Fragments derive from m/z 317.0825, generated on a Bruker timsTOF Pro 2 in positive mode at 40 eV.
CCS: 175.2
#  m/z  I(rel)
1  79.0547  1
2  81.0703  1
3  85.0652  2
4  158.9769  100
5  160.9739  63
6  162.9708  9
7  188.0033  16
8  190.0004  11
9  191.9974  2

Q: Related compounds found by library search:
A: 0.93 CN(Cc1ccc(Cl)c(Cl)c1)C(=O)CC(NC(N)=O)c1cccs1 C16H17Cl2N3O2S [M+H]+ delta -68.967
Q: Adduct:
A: [M+H]+
Q: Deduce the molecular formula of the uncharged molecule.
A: C14H18Cl2N2O2
Q: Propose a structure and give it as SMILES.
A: NC(=O)C1(CNCc2cc(Cl)cc(Cl)c2)CCOCC1
Q: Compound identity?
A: 4-({[(3,5-dichlorophenyl)methyl]amino}methyl)oxane-4-carboxamide
